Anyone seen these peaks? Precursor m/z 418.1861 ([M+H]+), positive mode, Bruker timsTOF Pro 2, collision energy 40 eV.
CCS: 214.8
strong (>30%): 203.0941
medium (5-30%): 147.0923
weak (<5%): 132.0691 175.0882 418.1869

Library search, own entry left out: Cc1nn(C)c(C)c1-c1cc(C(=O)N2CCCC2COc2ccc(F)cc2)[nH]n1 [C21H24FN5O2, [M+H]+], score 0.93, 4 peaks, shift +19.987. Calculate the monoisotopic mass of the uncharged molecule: 417.1776. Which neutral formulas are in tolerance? C14H33FN5O2PS2 (-2.2 ppm), C21H22F3N5O (+2.8 ppm), C19H30ClFN3O2P (+9.6 ppm); 117 CHNOPSFCl formulas within 10 ppm. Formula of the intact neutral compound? C21H22F3N5O. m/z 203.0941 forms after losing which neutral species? C11H12F3N. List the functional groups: amide, benzene ring, pyrazole, trifluoromethyl. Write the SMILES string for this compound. Cc1nn(C)c(C)c1-c1cc(C(=O)NC2CC(c3ccc(C(F)(F)F)cc3)C2)[nH]n1.
